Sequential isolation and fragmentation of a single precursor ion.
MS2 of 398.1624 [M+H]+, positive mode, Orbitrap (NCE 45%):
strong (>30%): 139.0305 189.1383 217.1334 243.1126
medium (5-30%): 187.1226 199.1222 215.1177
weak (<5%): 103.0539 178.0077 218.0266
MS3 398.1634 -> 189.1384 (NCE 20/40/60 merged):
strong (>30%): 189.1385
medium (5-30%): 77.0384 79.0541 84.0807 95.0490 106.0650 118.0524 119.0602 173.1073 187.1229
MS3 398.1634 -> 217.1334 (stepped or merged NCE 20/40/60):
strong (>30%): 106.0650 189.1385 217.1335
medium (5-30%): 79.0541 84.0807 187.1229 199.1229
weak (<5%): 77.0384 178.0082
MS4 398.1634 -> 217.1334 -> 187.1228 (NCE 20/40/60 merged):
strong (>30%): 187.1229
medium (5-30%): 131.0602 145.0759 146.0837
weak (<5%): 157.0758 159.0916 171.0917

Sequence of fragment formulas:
C22H25ClN3O2+ -(C10H8ClNO2)-> C12H17N2+
C22H25ClN3O2+ -(C9H8ClNO)-> C13H17N2O+ -(CH2O)-> C12H15N2+
Formula: C22H24ClN3O2
Smiles: CN1C(=O)C2CCCCN2c2ccc(C(=O)NCCc3ccc(Cl)cc3)cc21
Name: N-[2-(4-CHLOROPHENYL)ETHYL]-5-METHYL-6-OXO-5H,6H,6AH,7H,8H,9H,10H-PYRIDO[1,2-A]QUINOXALINE-3-CARBOXAMIDE
